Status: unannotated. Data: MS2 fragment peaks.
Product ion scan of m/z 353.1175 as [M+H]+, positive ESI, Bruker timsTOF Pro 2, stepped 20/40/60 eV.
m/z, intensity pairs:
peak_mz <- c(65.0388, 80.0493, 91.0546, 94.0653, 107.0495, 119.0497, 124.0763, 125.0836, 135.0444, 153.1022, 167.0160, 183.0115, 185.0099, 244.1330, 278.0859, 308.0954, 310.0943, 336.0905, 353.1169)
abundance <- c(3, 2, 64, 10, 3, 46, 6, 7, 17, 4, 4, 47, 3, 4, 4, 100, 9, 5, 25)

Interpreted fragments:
308.0954 C15H18NO4S+; 183.0115 C8H7O3S+; 91.0546 C7H7+
Diagnostic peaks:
91.0546 = benzyl/tropylium
Suggest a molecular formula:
C16H20N2O5S
List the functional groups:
amide, sulfonamide, benzene ring, pyrrolidine
What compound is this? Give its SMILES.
NC(=O)C12CCOCC1CN(S(=O)(=O)c1cccc3c1OCC3)C2
